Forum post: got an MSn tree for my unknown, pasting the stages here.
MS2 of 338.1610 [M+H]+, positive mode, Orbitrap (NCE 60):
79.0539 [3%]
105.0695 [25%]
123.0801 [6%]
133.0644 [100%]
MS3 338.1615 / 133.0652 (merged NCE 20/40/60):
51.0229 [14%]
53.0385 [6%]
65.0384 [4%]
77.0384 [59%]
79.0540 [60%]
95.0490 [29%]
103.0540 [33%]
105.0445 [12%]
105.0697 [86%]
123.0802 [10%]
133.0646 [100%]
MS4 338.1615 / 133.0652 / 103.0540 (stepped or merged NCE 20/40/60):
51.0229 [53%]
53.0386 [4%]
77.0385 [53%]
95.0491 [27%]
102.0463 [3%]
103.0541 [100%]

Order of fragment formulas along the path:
C18H20N5O2+, minus C9H11N5O gives C9H9O+, minus CH2O gives C8H7+
{"formula": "C18H19N5O2", "smiles": "Cc1ccc(C(=O)N2CC(Oc3cc(C)nc4ncnn34)C2)c(C)c1", "name": "1-(2,4-dimethylbenzoyl)-3-({5-methyl-[1,2,4]triazolo[1,5-a]pyrimidin-7-yl}oxy)azetidine"}
